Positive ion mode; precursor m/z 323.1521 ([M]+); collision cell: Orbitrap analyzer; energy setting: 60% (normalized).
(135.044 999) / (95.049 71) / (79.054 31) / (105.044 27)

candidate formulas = C11H23FN5O3P (+1.2 ppm), C20H21NO3 (+1.6 ppm), C12H25N3O5S (+3.6 ppm), C15H22ClN5O (+4.2 ppm), C14H22N5O2P (+4.8 ppm); 16 CHNOPSFCl formulas within 5 ppm
formula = C20H21NO3
fragments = 135.044 C8H7O2+, 95.049 C6H7O+, 79.054 C6H7+
rdbe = 11
